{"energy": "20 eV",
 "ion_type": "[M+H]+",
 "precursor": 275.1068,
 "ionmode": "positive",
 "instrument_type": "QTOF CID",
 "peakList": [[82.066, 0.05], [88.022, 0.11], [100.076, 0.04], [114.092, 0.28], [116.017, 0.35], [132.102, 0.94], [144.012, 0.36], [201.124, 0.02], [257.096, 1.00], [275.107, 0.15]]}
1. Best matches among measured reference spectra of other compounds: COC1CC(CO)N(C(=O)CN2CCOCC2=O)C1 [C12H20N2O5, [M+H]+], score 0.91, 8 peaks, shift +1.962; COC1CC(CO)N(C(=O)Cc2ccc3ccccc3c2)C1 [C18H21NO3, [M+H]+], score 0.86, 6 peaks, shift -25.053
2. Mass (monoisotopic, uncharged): 274.0987
3. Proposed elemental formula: C11H18N2O4S
4. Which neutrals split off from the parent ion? H2O (water) to 257.096
5. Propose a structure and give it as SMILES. COC1CC(CO)N(C(=O)CN2CSCC2=O)C1
